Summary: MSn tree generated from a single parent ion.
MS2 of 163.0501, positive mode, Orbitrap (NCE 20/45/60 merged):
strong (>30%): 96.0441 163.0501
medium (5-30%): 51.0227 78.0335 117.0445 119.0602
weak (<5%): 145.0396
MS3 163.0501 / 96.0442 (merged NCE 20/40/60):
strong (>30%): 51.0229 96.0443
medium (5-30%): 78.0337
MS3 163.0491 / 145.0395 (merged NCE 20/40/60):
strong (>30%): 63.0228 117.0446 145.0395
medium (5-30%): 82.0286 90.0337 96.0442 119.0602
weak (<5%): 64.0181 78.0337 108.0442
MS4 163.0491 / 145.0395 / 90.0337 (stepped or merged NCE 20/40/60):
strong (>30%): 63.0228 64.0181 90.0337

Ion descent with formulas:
C8H7N2O2+, minus H2O gives C8H5N2O+, minus C2HNO gives C6H4N+
{"adduct": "[M+H]+", "formula": "C8H6N2O2", "smiles": "O=C(O)c1cccc2nccn12"}
